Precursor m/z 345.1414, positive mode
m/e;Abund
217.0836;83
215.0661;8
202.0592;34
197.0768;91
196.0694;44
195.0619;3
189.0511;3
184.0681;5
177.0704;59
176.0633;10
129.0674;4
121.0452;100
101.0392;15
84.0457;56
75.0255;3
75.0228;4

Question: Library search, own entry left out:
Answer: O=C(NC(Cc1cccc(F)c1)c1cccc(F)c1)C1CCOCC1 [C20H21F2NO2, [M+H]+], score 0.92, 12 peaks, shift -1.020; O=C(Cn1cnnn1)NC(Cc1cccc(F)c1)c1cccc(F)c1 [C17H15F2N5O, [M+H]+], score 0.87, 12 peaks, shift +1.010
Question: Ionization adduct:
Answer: [M+H]+
Question: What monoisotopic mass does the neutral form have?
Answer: 344.1336
Question: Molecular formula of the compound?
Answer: C19H18F2N2O2
Question: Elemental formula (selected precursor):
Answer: C19H19F2N2O2+
Question: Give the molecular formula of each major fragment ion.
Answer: 217.0836 C14H11F2+, 177.0704 C14H9+, 121.0452 C8H6F+
Question: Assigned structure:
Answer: O=C1CCC(C(=O)NC(Cc2cccc(F)c2)c2cccc(F)c2)N1
Question: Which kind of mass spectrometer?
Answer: Bruker timsTOF Pro 2
Question: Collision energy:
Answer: 40 eV
Question: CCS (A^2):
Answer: 181.9
